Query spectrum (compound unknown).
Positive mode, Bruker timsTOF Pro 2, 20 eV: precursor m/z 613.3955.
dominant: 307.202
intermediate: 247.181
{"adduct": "[2M+H]+", "formula": "C17H26N2O3", "name": "methyl 2-{[3-(2,2-dimethylpropanamido)-4-methylphenyl]amino}butanoate", "smiles": "CCC(Nc1ccc(C)c(NC(=O)C(C)(C)C)c1)C(=O)OC"}
